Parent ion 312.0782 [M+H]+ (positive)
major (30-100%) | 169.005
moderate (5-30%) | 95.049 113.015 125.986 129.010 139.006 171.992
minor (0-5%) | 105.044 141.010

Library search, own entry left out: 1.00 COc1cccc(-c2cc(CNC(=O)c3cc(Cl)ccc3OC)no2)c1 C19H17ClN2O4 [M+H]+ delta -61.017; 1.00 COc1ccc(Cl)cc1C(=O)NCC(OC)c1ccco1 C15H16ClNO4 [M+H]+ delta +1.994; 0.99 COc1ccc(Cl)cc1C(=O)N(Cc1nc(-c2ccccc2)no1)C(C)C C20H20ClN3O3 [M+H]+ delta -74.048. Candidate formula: C18H14ClNO2. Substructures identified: amide, methoxy, benzene ring, aryl chloride. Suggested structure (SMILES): COc1ccc(Cl)cc1C(=O)Nc1ccc2ccccc2c1. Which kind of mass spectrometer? Orbitrap ID-X. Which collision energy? NCE 60%.
